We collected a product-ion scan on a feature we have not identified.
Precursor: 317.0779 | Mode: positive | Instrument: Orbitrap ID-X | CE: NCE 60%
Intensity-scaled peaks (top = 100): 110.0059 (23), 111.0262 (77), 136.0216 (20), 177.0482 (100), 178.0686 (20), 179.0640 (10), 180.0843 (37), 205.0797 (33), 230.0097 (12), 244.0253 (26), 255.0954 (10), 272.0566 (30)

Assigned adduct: [M+H]+. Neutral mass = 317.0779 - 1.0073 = 316.0706 Da.
Against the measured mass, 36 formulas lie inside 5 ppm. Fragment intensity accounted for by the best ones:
C16H16N2OS2 +0.7 ppm, 100%
C13H17FN2O2S2 -2.9 ppm, 80%
C11H11F3N6S -3.7 ppm, 71%
C13H14F2N2O3S +4.1 ppm, 80%
The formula C16H16N2OS2 best accounts for the observed fragments, at +0.7 ppm and RDBE 10.
Interpreting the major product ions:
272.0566 C15H14NS2+, loss of formamide (or NH3 + CO) (CH3NO)
205.0797 C11H13N2S+, loss of C5H4OS
180.0843 C10H14NS+, loss of C6H3NOS
177.0482 C9H9N2S+, loss of C7H8OS
111.0262 C6H7S+, loss of C10H10N2OS
Fragment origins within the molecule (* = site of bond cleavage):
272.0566 *c1sc2c(c1C(=NC(*)C)c1cccs1)CCCC2
Result: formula C16H16N2OS2, SMILES CC1N=C(c2cccs2)c2c(sc3c2CCCC3)NC1=O
